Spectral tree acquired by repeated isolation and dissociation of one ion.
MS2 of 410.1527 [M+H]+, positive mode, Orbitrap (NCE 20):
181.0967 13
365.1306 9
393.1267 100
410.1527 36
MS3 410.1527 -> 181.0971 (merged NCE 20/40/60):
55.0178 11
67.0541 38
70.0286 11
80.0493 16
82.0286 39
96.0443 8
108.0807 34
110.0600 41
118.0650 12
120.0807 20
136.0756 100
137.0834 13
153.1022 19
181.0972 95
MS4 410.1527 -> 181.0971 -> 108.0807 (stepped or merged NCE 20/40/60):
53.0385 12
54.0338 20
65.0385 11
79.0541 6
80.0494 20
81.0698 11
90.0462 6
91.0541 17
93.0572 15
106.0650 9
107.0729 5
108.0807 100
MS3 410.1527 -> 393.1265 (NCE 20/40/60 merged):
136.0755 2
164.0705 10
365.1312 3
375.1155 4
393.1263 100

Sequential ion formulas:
C22H24N3O3S+ -(C13H11NOS)-> C9H13N2O2+ -(C2H3NO2)-> C7H10N+
C22H24N3O3S+ -(H3N)-> C22H21N2O3S+
Question: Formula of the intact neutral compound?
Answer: C22H23N3O3S
Question: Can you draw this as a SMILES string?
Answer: NC(=O)C1CCN(C2CC(=O)N(c3ccccc3Sc3ccccc3)C2=O)CC1
